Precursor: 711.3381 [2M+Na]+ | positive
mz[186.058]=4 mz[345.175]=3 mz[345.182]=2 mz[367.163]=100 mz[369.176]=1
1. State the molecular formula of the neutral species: C19H24N2O4
2. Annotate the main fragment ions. 367.163 C19H24N2NaO4+
3. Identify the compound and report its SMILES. COCC1CN(C(=O)c2nc(C)oc2-c2ccccc2)CC(C)(C)O1
4. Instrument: Bruker timsTOF Pro 2
5. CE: 60 eV
6. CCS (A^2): 276.7
